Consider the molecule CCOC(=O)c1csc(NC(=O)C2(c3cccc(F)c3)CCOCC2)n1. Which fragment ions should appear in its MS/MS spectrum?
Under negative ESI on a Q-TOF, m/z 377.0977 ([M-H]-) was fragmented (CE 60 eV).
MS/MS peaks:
179.0881 27 C11H12FO-
177.0724 68 C11H10FO-
175.0560 25
159.0609 26
149.0772 13 C10H10F-
147.0625 35 C10H8F-
135.0612 36 C9H8F-
121.0456 100 C8H6F-
Ion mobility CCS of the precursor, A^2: 192.2
